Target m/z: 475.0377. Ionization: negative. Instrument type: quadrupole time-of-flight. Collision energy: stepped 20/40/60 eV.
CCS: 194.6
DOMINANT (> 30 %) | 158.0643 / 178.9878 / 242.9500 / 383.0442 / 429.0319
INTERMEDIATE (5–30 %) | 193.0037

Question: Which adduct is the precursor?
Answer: [M+HCOO]-
Question: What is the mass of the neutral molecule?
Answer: 430.0399
Question: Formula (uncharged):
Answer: C15H18ClF3N2O3S2
Question: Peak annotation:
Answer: 383.0442 C14H15ClF3N2O3S-, 242.9500 C7H3ClF3O2S-, 158.0643 C7H12NOS-
Question: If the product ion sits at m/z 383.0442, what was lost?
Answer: C2H4O2S
Question: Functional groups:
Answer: amide; sulfonamide; thioether; benzene ring; trifluoromethyl; aryl chloride
Question: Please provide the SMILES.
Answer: C1SCC(C(=O)NC(C)(C)C)N1S(=O)(=O)c1ccc(Cl)c(C(F)(F)F)c1
